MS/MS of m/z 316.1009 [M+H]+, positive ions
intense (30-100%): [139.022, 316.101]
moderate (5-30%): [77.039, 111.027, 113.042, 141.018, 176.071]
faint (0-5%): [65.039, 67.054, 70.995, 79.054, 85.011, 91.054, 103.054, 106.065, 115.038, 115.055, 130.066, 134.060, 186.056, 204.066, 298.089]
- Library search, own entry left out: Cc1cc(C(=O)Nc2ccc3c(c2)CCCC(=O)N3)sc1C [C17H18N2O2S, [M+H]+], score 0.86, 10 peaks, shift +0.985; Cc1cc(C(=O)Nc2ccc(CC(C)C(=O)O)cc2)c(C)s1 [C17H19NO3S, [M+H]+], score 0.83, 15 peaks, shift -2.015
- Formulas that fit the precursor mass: C17H17NO3S (+2.3 ppm), C18H10FN5 (+5.1 ppm), C12H15F2N5OS (-9.2 ppm), C17H14FNO4 (+9.3 ppm), C12H21ClF2NO2P (-9.6 ppm); 50 CHNOPSFCl formulas within 10 ppm
- Formula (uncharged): C17H17NO3S
- Predicted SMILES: Cc1cc(C(=O)Nc2ccc(C3CC3C(=O)O)cc2)c(C)s1
- Which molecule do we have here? rac-(1R,2R)-2-[4-(2,5-dimethylthiophene-3-amido)phenyl]cyclopropane-1-carboxylic acid
- Instrument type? Bruker timsTOF Pro 2
- Collision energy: 20/40/60 eV combined
- CCS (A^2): 183.9
